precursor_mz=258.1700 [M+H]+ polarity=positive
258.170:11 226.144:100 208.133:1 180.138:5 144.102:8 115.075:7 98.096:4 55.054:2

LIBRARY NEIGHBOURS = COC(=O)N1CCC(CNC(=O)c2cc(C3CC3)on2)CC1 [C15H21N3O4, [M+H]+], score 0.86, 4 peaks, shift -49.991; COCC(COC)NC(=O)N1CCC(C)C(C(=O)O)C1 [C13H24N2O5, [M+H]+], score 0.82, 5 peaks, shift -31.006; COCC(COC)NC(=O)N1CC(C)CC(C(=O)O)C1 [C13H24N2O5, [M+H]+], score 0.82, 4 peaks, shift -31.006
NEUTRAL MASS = 257.1627
FORMULA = C13H23NO4
NEUTRAL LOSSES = CH4O (methanol) to 226.144
SMILES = COC(C)CCC(=O)N1CCCC(C)(C(=O)O)C1
INSTRUMENT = Orbitrap ID-X
COLLISION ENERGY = NCE 20%
